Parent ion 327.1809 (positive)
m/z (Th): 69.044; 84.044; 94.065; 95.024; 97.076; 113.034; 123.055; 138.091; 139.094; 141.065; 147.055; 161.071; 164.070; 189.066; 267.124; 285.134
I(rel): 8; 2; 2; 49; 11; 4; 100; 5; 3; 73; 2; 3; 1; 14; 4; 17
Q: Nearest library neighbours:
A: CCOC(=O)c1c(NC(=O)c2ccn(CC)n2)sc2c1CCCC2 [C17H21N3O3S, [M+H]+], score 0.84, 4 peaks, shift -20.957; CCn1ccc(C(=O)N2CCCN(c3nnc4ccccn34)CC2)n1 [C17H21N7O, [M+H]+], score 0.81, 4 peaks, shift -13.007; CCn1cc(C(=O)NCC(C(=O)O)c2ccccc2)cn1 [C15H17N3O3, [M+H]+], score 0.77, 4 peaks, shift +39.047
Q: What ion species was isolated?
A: [M+H]+
Q: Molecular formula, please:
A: C18H22N4O2
Q: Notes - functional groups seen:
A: amide; lactam; benzene ring; pyrazole
Q: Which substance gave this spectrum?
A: 1-ETHYL-N-(2-OXO-1-PROPYL-1,2,3,4-TETRAHYDROQUINOLIN-6-YL)-1H-PYRAZOLE-3-CARBOXAMIDE
Q: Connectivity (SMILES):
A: CCCN1C(=O)CCc2cc(NC(=O)c3ccn(CC)n3)ccc21
Q: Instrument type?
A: Orbitrap ID-X
Q: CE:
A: NCE 60%
